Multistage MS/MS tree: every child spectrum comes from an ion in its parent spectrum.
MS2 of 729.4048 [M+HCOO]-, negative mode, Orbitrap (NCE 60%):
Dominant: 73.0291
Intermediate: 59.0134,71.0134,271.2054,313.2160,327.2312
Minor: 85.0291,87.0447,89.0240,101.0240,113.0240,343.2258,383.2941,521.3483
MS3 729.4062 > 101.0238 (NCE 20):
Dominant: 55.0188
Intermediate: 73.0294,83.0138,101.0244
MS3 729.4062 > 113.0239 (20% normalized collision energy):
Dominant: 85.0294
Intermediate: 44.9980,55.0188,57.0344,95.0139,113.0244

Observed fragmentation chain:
C37H61O14- -(C33H56O11)-> C4H5O3-
C37H61O14- -(C32H56O11)-> C5H5O3-
{"formula": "C36H60O12", "class": "Prenol lipids / Terpene glycosides", "smiles": "CC(CC(O)C(O)C(C)(C)O)C1CCC2(C)C3CCC4C(C)(C(=O)OC5OC(CO)C(O)C(O)C5O)C(O)CC(O)C45CC35CCC12C"}
